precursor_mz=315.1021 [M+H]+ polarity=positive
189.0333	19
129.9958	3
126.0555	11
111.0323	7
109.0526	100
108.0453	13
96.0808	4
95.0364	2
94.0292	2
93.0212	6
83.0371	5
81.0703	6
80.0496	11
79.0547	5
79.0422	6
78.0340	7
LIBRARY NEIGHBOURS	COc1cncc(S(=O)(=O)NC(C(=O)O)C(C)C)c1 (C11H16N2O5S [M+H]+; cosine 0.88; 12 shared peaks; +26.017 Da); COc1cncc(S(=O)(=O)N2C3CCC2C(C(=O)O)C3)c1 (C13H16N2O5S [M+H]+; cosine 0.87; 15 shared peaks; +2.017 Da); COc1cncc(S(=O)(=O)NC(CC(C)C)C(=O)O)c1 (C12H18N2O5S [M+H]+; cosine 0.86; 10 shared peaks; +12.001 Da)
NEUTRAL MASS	314.0936
CANDIDATE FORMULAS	C13H18N2O5S (+3.8 ppm), C16H15ClN4O (+4.4 ppm), C10H16F2N2O7 (+7.2 ppm); 63 CHNOPSFCl formulas within 10 ppm
FORMULA	C13H18N2O5S
RDBE	6
SMILES	c1ncc(S(=O)(=O)NC2CCCC(C(=O)O)C2)cc1OC
INSTRUMENT	Bruker timsTOF Pro 2
COLLISION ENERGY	60 eV
